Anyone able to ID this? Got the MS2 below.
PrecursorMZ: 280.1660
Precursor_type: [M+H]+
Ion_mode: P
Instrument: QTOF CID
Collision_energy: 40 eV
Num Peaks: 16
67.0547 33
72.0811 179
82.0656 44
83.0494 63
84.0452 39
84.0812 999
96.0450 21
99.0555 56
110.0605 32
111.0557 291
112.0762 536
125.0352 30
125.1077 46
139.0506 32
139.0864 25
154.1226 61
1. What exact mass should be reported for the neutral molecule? 279.1583
2. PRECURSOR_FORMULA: C14H22N3O3+
3. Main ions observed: 154.1226 C9H16NO+; 125.1077 C7H13N2+; 112.0762 C6H10NO+; 111.0557 C5H7N2O+; 99.0555 C4H7N2O+; 84.0812 C5H10N+; 83.0494 C5H7O+; 72.0811 C4H10N+
4. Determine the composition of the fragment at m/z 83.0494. C5H7O+
5. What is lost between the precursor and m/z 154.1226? C5H6N2O2
6. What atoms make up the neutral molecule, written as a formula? C14H21N3O3
7. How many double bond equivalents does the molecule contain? 6
8. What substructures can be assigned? amide; tertiary amine
9. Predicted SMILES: Cc1cc(NC(=O)CN(CC2CCOC2)C2CC2)no1
